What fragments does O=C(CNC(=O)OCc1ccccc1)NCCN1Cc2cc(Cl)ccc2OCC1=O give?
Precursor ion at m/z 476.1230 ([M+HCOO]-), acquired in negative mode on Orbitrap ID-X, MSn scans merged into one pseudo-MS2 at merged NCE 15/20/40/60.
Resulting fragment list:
m_z = { 40.0190,41.9982,99.0196,140.0029,140.0459,153.0106,154.0058,168.0214,178.0056,180.0213,280.0480,322.0584 };
h = { 4,54,100,6,12,7,3,4,11,17,24,37 };
ann = ["C2H2N-","CNO-","C3H3N2O2-","","C5H6N3O2-","C8H6ClO-","C7H5ClNO-","C8H7ClNO-","","C9H7ClNO-","",""]
